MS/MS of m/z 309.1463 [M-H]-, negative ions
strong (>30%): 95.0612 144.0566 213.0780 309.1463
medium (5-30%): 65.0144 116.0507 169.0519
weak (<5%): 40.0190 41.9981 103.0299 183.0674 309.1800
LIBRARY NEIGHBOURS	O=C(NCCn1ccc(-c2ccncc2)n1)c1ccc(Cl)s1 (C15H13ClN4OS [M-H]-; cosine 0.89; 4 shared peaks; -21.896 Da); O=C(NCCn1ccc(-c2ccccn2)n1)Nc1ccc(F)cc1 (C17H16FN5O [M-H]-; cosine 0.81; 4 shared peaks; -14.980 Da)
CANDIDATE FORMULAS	C16H18N6O (-2.0 ppm), C15H22N2O5 (+2.3 ppm), C18H21F3O (-2.8 ppm); 16 CHNOPSFCl formulas within 5 ppm
FORMULA	C16H18N6O
FRAGMENTS	213.0780 C11H9N4O-, 144.0566 C8H6N3-, 95.0612 C5H7N2-
SMILES	Cc1cc(C)n(CCNC(=O)c2cc(-c3ccccn3)n[nH]2)n1
INSTRUMENT	Orbitrap ID-X, MSn scans merged into one pseudo-MS2
COLLISION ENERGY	NCE 20/40/45/60 merged
